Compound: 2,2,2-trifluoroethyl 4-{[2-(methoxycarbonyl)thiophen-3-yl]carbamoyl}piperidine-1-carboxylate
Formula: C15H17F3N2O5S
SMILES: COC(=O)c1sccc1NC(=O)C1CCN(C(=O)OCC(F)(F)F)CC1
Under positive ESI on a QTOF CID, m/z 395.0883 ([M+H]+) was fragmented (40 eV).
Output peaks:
strong (>30%): 210.074
medium (5-30%): 263.050 235.054 169.007 151.981 126.001
weak (<5%): 219.059 190.068 182.043 181.008 156.027 127.064 [C6H9NO2+] 112.076 [C6H10NO+] 110.060 [C6H8NO+] 94.066 [C6H8N+] 84.081 [C5H10N+]
